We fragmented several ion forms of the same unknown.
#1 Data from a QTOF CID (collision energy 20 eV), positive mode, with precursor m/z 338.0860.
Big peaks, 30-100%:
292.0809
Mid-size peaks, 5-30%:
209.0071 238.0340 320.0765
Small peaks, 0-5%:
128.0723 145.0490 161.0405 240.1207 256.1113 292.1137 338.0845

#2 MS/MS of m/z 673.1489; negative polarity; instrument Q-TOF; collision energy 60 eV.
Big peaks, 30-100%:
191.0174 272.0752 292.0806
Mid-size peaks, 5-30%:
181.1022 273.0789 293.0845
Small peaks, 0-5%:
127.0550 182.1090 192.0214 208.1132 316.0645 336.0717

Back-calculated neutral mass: 337.0787 from 338.0860 as [M+H]+, 337.0781 from 673.1489 as [2M-H]-.
1. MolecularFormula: C16H16FNO4S
2. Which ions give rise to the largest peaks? from the [M+H]+ precursor, 320.0765 C16H15FNO3S+; 292.0809 C15H15FNO2S+; 238.0340 C11H9FNO2S+; 209.0071 C10H6FO2S+
3. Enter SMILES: O=C(O)C1CCCN(S(=O)(=O)c2ccc3ccccc3c2F)C1
4. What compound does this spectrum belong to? 1-[(1-fluoronaphthalen-2-yl)sulfonyl]piperidine-3-carboxylic acid
